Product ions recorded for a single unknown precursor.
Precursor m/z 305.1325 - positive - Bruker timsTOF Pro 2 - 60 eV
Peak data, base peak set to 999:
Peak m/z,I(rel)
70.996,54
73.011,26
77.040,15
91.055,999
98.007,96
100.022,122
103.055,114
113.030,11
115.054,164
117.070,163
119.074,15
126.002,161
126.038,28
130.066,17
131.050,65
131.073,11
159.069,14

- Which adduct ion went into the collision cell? [M+H]+
- Which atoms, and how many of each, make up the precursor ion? C16H21N2O2S+
- Determine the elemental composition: C16H20N2O2S
- Rings/DBs: 8
- Canonical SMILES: COCC(Cc1ccccc1)N(C)C(=O)c1scnc1C
